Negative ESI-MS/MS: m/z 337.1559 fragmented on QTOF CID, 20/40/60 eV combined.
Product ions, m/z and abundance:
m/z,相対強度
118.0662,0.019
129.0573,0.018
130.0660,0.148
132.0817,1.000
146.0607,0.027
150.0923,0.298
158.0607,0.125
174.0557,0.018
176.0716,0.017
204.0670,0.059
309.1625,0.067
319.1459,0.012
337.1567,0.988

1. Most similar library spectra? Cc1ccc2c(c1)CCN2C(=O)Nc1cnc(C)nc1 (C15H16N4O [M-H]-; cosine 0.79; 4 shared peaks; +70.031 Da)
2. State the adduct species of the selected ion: [M-H]-
3. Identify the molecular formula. C20H22N2O3
4. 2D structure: O=C(Nc1ccc2c(c1)CCC2)C(=O)N(CCO)Cc1ccccc1
